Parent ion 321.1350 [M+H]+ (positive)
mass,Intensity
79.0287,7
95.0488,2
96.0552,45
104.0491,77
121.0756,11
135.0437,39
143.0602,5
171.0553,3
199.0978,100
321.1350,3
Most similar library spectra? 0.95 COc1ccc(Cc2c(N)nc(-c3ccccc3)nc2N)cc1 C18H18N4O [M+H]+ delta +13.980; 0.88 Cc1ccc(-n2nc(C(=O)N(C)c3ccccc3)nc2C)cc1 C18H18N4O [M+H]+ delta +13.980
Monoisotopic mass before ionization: 320.1273
Molecular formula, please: C18H16N4O2
Functional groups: benzene ring, pyrimidine
Assigned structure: Nc1nc(-c2ccccc2)nc(N)c1Cc1ccc2c(c1)OCO2
MS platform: Orbitrap ID-X
Collision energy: NCE 60
